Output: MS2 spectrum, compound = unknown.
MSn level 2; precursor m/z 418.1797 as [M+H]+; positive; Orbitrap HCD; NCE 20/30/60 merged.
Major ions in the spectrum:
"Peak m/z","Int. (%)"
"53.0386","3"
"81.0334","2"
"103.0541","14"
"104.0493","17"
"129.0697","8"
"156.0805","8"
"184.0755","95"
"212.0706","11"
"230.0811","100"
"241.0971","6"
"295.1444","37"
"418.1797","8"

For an [M+H]+ ion, the uncharged species has mass 418.1797 - 1.0073 = 417.1724 Da.
Filtering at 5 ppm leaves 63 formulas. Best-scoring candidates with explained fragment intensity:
C21H27N3O4S +0.5 ppm, 100%
C21H25ClFN5O -1.8 ppm, 100%
C16H22F3N7O3 -2.9 ppm, 94%
C15H28N7O3PS +2.9 ppm, 94%
Tie-break: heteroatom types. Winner C21H27N3O4S (+0.5 ppm, RDBE 10); runner-up C21H25ClFN5O needs more element kinds.
Proposed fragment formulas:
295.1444 C18H19N2O2+, loss of C3H9NO2S
241.0971 C14H13N2O2+, loss of C7H15NO2S
212.0706 C13H10NO2+, loss of C8H18N2O2S
184.0755 C12H10NO+, loss of C9H18N2O3S
156.0805 C11H10N+, loss of C10H18N2O4S
Substructures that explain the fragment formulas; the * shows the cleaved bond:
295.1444 *C1CCN(C(=O)c2nc(-c3ccccc3)oc2C2CC2)CC1
212.0706 *C(=O)c1nc(-c2ccccc2)oc1C1CC1
184.0755 *c1nc(-c2ccccc2)oc1C1CC1
Hence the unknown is CCS(=O)(=O)N(C)C1CCN(C(=O)c2nc(-c3ccccc3)oc2C2CC2)CC1, corresponding to C21H27N3O4S.
